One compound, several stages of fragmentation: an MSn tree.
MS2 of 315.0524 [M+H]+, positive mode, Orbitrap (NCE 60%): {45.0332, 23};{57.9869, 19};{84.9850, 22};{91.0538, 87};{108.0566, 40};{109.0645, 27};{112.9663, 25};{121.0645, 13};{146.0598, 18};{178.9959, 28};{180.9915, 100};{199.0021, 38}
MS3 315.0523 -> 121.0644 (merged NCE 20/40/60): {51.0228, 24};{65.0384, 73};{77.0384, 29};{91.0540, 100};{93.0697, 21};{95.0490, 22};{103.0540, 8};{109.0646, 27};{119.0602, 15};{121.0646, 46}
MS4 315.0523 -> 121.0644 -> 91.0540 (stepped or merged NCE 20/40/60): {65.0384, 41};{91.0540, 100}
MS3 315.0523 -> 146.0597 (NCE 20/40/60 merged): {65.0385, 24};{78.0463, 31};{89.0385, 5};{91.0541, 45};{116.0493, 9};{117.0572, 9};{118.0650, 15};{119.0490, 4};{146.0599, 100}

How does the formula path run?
C12H10F3N4OS+ -(C4HF3N4S)-> C8H9O+ -(CH2O)-> C7H7+
Formula	C12H9F3N4OS
Smiles	Cc1cccc(OCc2nn3c(C(F)(F)F)nnc3s2)c1
